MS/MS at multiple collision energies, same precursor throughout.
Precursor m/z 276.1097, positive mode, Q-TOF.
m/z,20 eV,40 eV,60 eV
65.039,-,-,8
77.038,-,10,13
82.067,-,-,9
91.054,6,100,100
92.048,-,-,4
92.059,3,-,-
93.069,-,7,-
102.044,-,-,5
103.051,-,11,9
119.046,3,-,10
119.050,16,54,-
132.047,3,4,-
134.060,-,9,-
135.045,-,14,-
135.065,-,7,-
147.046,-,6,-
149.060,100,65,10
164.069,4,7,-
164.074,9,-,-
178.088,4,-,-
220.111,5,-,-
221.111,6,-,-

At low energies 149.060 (C9H9O2+) dominates the spectrum; 91.054 (C7H7+) does so at high energies.
How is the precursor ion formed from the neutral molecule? [M+H]+
Write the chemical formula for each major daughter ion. 149.060 C9H9O2+; 135.045 C8H7O2+; 119.050 C8H7O+; 91.054 C7H7+; 77.038 C6H5+
What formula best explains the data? C12H13N5O3
Which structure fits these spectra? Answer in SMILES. O=C(Cn1cnnn1)NCCc1ccc2c(c1)OCO2
